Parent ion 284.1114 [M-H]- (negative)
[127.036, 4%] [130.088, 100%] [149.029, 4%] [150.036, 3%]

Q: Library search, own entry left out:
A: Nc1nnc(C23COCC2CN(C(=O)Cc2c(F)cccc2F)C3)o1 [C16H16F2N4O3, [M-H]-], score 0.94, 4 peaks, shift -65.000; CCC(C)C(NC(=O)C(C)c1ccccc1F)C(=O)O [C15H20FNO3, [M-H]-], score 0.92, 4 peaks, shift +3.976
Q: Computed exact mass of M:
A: 285.1176
Q: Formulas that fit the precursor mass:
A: C9H23N3O3S2 (+2.1 ppm), C14H17F2NO3 (+3.6 ppm), C11H22Cl2FN3 (+4.2 ppm); 25 CHNOPSFCl formulas within 10 ppm
Q: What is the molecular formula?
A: C14H17F2NO3
Q: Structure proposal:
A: CCC(C)C(NC(=O)Cc1ccc(F)cc1F)C(=O)O
Q: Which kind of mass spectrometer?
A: Bruker timsTOF Pro 2
Q: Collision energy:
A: 40 eV
Q: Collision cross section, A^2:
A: 167.9
